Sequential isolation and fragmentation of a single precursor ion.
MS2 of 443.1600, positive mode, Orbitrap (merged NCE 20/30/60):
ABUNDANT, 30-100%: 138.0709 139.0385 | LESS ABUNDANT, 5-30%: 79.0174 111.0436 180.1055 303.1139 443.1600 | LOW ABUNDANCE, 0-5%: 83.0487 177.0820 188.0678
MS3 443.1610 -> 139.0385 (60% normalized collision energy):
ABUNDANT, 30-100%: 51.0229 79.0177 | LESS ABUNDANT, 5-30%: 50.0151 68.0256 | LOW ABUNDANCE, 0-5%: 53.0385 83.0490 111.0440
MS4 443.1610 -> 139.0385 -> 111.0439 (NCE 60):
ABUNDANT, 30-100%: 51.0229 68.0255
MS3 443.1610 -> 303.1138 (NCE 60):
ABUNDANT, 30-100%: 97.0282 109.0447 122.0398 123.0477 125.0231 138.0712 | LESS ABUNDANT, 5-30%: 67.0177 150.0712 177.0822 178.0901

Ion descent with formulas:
C23H24FN2O6+ -(C16H17FN2O3)-> C7H7O3+ -(CO)-> C6H7O2+
C23H24FN2O6+ -(C7H8O3)-> C16H16FN2O3+
1. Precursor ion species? [M+H]+
2. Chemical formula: C23H23FN2O6
3. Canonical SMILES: c1(N2CCN(Cc3cc(=O)c(OCc4ccc(C(=O)OC)o4)co3)CC2)ccccc1F
